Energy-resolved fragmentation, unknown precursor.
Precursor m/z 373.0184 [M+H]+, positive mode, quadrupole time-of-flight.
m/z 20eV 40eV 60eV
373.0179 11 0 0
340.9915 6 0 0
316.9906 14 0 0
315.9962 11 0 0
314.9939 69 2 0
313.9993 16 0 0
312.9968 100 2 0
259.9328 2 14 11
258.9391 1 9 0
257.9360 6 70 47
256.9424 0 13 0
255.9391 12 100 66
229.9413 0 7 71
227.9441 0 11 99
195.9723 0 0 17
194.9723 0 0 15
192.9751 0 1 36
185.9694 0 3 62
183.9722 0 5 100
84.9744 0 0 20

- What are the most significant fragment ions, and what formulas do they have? 312.9968 C13H11Cl2N2OS+; 255.9391 C10H4Cl2NOS+; 227.9441 C9H4Cl2NS+; 192.9751 C9H4ClNS+
- What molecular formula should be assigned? C15H14Cl2N2O3S
- Structure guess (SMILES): c1cc(-c2nc(C(=O)NC(C)(C)C(=O)OC)cs2)c(Cl)cc1Cl
